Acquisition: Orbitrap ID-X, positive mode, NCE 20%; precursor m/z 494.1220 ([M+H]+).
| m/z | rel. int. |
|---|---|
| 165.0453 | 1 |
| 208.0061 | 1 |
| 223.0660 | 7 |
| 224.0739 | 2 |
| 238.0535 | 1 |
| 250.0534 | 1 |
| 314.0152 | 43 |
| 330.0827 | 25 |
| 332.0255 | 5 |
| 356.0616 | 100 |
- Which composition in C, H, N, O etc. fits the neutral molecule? C22H24FN3O5S2
- What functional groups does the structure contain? amide; benzene ring; pyridine; aryl fluoride
- Tentative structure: CCCS(=O)(=O)c1c(S(=O)(=O)CCC)c2ccccn2c1C(=O)NN=Cc1cccc(F)c1
